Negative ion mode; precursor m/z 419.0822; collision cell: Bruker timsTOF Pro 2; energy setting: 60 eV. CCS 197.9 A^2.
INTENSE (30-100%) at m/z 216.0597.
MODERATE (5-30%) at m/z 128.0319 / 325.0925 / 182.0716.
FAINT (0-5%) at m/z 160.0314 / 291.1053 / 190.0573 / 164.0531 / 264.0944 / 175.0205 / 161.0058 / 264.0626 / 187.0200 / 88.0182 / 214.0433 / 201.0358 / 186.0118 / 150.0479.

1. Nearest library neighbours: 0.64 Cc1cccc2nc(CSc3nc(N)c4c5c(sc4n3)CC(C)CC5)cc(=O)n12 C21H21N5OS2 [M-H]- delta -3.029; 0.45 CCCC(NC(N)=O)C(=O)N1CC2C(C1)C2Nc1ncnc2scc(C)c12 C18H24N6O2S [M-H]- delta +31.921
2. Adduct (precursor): [M-H]-
3. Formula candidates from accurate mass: C13H18ClFN8O3S (-0.1 ppm), C19H18F2N4OS2 (+1.1 ppm), C13H15ClF6N6O (-1.3 ppm), C24H18ClFN2S (+7.5 ppm), C18H26ClO5PS (-7.7 ppm); 268 CHNOPSFCl formulas within 10 ppm
4. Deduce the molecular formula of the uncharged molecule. C19H18F2N4OS2
5. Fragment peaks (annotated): 216.0597 C11H10N3S-, 190.0573 C10H10N2S-, 128.0319 C6H4F2N-
6. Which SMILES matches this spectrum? Nc1nc(SCC(=O)Nc2c(F)cccc2F)nc2sc3c(c12)CCCCC3
